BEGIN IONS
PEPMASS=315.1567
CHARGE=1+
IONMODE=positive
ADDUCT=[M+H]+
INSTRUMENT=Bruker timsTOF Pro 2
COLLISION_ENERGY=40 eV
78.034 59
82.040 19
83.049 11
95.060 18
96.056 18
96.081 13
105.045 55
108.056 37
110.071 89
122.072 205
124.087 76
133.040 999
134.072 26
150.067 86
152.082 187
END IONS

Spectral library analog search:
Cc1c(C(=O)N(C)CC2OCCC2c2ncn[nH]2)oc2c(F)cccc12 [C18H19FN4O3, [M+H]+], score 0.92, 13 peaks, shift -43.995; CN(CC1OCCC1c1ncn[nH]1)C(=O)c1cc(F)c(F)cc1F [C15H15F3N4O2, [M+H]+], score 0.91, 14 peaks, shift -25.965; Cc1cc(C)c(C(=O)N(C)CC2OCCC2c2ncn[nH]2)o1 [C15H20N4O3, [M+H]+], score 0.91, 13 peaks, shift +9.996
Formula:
C15H18N6O2
Sum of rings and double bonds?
10
Can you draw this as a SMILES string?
CN(CC1OCCC1c1ncn[nH]1)C(=O)c1ccc(C#N)n1C
